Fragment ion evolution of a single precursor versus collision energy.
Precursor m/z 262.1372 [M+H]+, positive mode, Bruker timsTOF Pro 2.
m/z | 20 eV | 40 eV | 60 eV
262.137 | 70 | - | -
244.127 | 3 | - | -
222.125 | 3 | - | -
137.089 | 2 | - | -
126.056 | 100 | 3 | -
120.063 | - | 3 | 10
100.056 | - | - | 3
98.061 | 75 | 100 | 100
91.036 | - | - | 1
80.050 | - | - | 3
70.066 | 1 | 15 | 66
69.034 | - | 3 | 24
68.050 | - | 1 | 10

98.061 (C5H8NO+) becomes the base peak at high energy, while 126.056 (C6H8NO2+) holds that role at low energy.
FRAGMENTS: 126.056 C6H8NO2+; 98.061 C5H8NO+; 70.066 C4H8N+; 69.034 C4H5O+; 68.050 C4H6N+
FORMULA: C11H17F2N3O2
SMILES: O=C(CN1CCCC1=O)NC1CNCCC1(F)F
